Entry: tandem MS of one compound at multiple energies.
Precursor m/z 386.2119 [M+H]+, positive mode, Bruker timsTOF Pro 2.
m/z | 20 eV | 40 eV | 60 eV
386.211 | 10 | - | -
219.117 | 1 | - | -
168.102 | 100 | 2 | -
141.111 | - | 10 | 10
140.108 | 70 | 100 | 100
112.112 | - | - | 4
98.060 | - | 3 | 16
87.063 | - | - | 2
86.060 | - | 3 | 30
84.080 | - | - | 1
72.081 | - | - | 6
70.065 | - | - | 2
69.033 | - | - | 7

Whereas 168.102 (C9H14NO2+) is the most intense fragment under gentle conditions, 140.108 (C8H14NO+) prevails under harsh ones.
1. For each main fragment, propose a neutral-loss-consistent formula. 168.102 C9H14NO2+; 140.108 C8H14NO+; 98.060 C5H8NO+; 86.060 C4H8NO+
2. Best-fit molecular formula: C18H31N3O4S
3. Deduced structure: CC(C)C(C(=O)N1CCC(S(=O)(=O)N2CCCC2)CC1)N1CCCC1=O
